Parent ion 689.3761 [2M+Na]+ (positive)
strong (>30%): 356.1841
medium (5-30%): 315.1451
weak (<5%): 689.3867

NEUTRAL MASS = 333.1940
FORMULA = C19H27NO4
PRECURSOR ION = C38H54N2NaO8+
FRAGMENTS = 356.1841 C19H27NNaO4+
INSTRUMENT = Bruker timsTOF Pro 2
COLLISION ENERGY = 20/40/60 eV combined
CCS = 269.3
